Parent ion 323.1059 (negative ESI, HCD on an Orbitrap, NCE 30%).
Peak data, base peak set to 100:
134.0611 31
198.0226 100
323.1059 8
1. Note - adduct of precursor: [M-H]-
2. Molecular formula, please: C15H20N2O4S
3. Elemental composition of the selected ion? C15H19N2O4S-
4. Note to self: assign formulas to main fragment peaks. 198.0226 C8H8NO3S-
5. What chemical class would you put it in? Carbonyl compounds
6. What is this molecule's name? acetohexamide
7. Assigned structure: CC(=O)c1ccc(S(=O)(=O)NC(=O)NC2CCCCC2)cc1
